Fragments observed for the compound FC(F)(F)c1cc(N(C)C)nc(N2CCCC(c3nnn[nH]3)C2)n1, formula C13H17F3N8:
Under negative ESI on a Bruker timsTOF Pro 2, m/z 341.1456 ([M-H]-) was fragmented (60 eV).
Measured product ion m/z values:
s (> 30 %):
160.0132, 204.0742, 204.0784, 205.0694
m (5–30 %):
65.0157, 68.9949 [CF3-], 108.0613, 119.0615, 120.0441, 135.0646, 135.0669 [C6H7N4-], 162.0282, 201.0349, 212.0828, 230.0906, 231.0825
